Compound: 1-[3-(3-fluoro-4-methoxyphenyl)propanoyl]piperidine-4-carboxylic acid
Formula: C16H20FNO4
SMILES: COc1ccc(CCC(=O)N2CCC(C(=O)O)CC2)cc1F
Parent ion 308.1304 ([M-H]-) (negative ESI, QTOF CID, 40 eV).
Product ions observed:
Faint [0-5%]: m/z 152.070 [C8H10NO2-],164.030
Moderate [5-30%]: m/z 110.018 [C6H3FO-],125.041 [C7H6FO-],165.036 [C9H6FO2-],248.110 [C14H15FNO2-]
Intense [30-100%]: m/z 128.072 [C6H10NO2-],137.041 [C8H6FO-]
